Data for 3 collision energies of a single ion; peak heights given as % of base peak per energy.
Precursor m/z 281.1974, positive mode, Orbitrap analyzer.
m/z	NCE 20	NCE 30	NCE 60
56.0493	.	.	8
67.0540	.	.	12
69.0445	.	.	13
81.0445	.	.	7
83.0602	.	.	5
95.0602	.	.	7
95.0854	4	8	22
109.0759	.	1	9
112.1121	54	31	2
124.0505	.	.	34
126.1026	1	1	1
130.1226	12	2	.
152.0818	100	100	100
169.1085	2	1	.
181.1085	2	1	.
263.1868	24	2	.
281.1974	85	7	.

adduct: [M+H]+
fragments: 263.1868 C14H23N4O+, 152.0818 C7H10N3O+, 130.1226 C7H16NO+, 124.0505 C5H6N3O+, 112.1121 C7H14N+, 95.0854 C7H11+, 69.0445 C3H5N2+, 67.0540 C5H7+
formula: C14H24N4O2
smiles: CCc1nn(C)cc1NC(=O)NCC1(O)CCCCC1
